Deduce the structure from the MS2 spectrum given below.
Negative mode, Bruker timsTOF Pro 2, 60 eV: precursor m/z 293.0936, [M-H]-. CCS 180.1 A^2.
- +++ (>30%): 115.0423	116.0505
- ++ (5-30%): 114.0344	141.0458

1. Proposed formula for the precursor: C17H13N2O3-
2. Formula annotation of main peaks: 141.0458 C9H5N2-; 116.0505 C8H6N-; 115.0423 C8H5N-; 114.0344 C8H4N-
3. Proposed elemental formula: C17H14N2O3
4. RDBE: 12
5. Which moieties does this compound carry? carboxylic acid; amide; benzene ring; indole
6. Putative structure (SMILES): O=C(O)c1cccc(CNC(=O)c2ccc3[nH]ccc3c2)c1
